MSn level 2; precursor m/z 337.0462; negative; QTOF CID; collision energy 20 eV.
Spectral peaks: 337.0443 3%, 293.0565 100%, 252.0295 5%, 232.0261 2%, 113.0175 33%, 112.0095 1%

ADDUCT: [M-H]-
NEUTRAL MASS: 338.0537
NEUTRAL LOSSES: CO2 (carbon dioxide) to 293.0565
FORMULA: C15H12F2N2O3S
RDBE: 10
GROUPS: carboxylic acid; amide; benzene ring; thiazole; aryl fluoride
NAME: 2-({[2-(2,4-difluorophenyl)cyclopropyl]formamido}methyl)-1,3-thiazole-4-carboxylic acid
SMILES: C(=O)(NCc1nc(C(=O)O)cs1)C1CC1c1ccc(F)cc1F
